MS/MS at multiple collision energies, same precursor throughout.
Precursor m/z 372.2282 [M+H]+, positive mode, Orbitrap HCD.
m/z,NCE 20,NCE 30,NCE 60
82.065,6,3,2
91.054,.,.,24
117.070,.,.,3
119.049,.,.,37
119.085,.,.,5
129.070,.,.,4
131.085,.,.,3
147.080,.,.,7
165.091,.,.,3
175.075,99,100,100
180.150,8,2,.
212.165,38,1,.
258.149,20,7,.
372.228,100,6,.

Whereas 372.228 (C21H30N3O3+) is the most intense fragment under gentle conditions, 175.075 (C11H11O2+) prevails under harsh ones.
Question: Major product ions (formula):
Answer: 258.149 C16H20NO2+; 175.075 C11H11O2+; 119.049 C8H7O+; 91.054 C7H7+
Question: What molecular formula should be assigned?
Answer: C21H29N3O3
Question: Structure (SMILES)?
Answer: CCN1CCN(C2CCN(C(=O)c3cccc(C4CCOC4)c3)CC2)C1=O
